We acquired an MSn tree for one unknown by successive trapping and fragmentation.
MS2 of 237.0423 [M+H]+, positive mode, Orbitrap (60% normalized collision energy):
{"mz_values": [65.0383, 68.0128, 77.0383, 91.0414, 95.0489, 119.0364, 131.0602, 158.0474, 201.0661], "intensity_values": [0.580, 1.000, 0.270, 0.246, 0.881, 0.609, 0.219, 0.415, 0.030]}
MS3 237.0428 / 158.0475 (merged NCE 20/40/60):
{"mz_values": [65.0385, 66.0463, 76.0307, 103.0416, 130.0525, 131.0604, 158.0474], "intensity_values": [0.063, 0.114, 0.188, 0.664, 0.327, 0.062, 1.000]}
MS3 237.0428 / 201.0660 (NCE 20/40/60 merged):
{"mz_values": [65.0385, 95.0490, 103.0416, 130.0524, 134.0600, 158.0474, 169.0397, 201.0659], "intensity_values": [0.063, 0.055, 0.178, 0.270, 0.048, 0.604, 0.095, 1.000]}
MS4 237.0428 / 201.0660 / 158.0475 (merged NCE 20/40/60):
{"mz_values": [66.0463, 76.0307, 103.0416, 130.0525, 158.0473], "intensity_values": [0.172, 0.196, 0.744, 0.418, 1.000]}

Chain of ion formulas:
C11H10ClN2O2+, minus C2H4ClO gives C9H6N2O+
C11H10ClN2O2+, minus ClH gives C11H9N2O2+, minus C2H3O gives C9H6N2O+
Question: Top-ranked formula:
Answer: C11H9ClN2O2
Question: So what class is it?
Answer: Pyridazines and derivatives
Question: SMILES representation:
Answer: COc1cc(Cl)nn(-c2ccccc2)c1=O
Question: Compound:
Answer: 6-Chloro-4-methoxy-2-phenyl-3(2H)-pyridazinone
